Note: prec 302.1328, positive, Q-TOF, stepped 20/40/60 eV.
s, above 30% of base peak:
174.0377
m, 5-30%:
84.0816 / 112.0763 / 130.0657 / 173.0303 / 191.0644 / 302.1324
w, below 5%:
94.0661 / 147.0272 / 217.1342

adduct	[M+H]+
neutral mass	301.1249
formula	C16H19N3OS
fragments	191.0644 C10H11N2S+, 174.0377 C10H8NS+, 173.0303 C10H7NS+, 112.0763 C6H10NO+, 84.0816 C5H10N+
rdbe	9
smiles	O=C(NC(c1ccccc1)c1nccs1)C1CCNCC1
